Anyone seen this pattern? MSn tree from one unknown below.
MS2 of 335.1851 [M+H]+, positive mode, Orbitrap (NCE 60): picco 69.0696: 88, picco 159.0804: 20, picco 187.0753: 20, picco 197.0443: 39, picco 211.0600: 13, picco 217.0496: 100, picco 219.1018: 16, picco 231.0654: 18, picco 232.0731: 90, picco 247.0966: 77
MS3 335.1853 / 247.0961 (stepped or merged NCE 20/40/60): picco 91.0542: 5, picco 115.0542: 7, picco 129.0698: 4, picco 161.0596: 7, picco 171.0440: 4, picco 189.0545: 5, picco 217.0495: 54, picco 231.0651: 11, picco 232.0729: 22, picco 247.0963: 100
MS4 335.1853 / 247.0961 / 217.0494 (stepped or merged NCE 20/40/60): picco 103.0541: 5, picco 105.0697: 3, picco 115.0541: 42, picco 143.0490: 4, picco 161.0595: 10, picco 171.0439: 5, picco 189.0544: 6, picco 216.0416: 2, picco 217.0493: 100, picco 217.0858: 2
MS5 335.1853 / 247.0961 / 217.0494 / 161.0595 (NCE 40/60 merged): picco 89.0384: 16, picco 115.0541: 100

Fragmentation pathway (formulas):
C19H27O5+, minus C5H12O gives C14H15O4+, minus C2H6 gives C12H9O4+, minus C2O2 gives C10H9O2+
Question: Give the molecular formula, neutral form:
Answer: C19H26O5
Question: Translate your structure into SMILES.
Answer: COC(=O)c1c2c(c(OC)c3c1CCC(C)(C)O3)OC(C)(C)CC2
